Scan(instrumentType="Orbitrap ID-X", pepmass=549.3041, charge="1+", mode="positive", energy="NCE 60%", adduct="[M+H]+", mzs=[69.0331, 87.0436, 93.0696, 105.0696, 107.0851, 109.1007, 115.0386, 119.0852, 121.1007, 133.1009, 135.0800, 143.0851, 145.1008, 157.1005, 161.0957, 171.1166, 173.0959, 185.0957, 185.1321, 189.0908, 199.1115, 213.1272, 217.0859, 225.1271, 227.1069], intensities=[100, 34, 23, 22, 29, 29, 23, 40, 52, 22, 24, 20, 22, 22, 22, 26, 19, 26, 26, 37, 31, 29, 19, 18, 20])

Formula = C30H44O9
Class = Prenol lipids
Smiles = CC(CC(=O)CC(C)(O)C1CC(=O)C2(C)C3=C(C(=O)C(O)C12C)C1(C)CCC(O)C(C)(C)C1CC3O)C(=O)O
Name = 20-Hydroxylganoderic acid G
Main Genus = Ganoderma
